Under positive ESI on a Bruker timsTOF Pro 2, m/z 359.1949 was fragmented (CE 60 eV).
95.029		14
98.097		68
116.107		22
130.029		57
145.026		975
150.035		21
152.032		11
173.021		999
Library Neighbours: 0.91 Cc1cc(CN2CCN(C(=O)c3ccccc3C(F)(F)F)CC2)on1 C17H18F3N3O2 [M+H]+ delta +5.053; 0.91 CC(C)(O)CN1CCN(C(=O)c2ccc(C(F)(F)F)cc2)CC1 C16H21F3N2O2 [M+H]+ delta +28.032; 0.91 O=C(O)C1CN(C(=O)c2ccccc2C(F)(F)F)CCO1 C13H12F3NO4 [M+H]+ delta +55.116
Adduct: [M+H]+
Formula: C18H25F3N2O2
Fragments: 173.021 C8H4F3O+; 145.026 C7H4F3+; 98.097 C6H12N+
Groups: amide; tertiary amine; benzene ring; morpholine; trifluoromethyl
Smiles: CC1CN(C(C)(C)CNC(=O)c2ccccc2C(F)(F)F)CC(C)O1
